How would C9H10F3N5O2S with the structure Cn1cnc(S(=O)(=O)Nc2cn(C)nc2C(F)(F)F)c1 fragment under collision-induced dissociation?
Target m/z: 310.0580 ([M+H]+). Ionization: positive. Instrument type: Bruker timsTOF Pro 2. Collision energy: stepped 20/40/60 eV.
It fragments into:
81.046:10 82.053:14 83.061:22 108.056:3 130.020:5 147.023:3 164.044:16 165.052:22 206.084:4 246.097:7 290.052:6 310.059:100
CCS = 158.6
